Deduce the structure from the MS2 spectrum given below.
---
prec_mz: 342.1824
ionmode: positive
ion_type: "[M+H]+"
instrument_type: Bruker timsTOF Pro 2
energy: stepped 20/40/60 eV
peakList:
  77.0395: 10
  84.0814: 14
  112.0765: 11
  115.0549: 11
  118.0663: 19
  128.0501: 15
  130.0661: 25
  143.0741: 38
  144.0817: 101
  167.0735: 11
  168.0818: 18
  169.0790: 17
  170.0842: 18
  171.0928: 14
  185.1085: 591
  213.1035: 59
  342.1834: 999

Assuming [M+H]+, subtracting the adduct gives 342.1824 - 1.0073 = 341.1751 Da for the neutral.
Within 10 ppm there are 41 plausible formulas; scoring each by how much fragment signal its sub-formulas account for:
C19H23N3O3 +3.5 ppm, 94%
C13H24N7O2P +6.5 ppm, 89%
C12H20FN9O2 +8.0 ppm, 93%
Most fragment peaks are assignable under C19H23N3O3, so it is kept (+3.5 ppm, RDBE 10).
Annotated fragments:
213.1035 C13H13N2O+, loss of C6H11NO2
185.1085 C12H13N2+, loss of C7H11NO3
Confirmed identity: 1-[2-(3,5-dimethyl-1-phenyl-1H-pyrazol-4-yl)acetyl]-3-methylpyrrolidine-3-carboxylic acid, C19H23N3O3, Cc1nn(-c2ccccc2)c(C)c1CC(=O)N1CCC(C)(C(=O)O)C1
